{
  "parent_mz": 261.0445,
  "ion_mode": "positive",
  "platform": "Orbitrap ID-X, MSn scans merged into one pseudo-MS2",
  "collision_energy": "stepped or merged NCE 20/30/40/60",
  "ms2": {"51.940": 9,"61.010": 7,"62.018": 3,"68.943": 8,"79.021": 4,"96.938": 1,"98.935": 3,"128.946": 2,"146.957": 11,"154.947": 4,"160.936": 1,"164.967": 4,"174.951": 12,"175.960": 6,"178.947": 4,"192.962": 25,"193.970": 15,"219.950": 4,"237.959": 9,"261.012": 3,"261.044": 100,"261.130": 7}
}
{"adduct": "[M+Na]+", "formula": "C11H8F2N2O2", "precursor_ion": "C11H8F2N2NaO2+"}
